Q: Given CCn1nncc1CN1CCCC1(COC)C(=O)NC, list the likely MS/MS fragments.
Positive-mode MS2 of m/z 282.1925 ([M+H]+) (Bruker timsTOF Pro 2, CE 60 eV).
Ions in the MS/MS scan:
[
80.050 (120) = C5H6N+
82.041 (170) = C3H4N3+
82.066 (702) = C5H8N+
85.066 (79) = C5H9O+
86.060 (69) = C4H8NO+
114.092 (1000) = C6H12NO+
123.093 (57) = C7H11N2+
151.124 (78)
]
Ion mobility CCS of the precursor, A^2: 165.3
